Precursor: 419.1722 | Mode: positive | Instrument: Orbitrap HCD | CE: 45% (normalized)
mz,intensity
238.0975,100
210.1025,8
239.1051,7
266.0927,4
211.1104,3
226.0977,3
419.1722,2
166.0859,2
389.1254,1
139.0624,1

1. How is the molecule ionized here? [M+H]+
2. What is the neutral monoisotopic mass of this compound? 418.1641
3. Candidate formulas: C23H22N4O4 (+2.0 ppm), C15H32ClFN4O2S2 (+2.4 ppm), C14H27N8O3PS (-3.6 ppm), C13H28F2N6O3S2 (+4.0 ppm); 76 CHNOPSFCl formulas within 5 ppm
4. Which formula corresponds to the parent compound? C23H22N4O4
5. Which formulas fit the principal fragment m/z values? 266.0927 C15H12N3O2+, 238.0975 C14H12N3O+, 210.1025 C13H12N3+
6. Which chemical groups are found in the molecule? amide; methoxy; benzene ring; pyridine; imidazole
7. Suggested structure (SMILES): COc1ccc(OC)c(NC(=O)Cn2c(=O)n(-c3ccc(C)cc3)c3ncccc32)c1
8. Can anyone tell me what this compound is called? N-(2,5-DIMETHOXYPHENYL)-2-[3-(4-METHYLPHENYL)-2-OXO-1H,2H,3H-IMIDAZO[4,5-B]PYRIDIN-1-YL]ACETAMIDE
